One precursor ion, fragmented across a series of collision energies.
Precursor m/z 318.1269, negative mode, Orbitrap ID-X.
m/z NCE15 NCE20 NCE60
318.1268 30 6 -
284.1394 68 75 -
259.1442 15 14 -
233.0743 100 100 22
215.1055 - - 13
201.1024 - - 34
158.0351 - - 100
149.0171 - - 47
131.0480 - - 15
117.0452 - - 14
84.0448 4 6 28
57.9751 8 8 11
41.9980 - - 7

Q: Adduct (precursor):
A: [M-H]-
Q: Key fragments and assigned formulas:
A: 233.0743 C12H13N2OS-, 149.0171 C7H5N2S-, 117.0452 C7H5N2-, 84.0448 C4H6NO-, 57.9751 CNS-
Q: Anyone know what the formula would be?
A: C16H21N3O2S
Q: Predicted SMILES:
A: CC(C)CC(=O)Nc1ccc(NC(=S)NC(=O)C2CC2)cc1
Q: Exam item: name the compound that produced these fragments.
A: N-({4-[(3-methylbutanoyl)amino]phenyl}carbamothioyl)cyclopropanecarboxamide
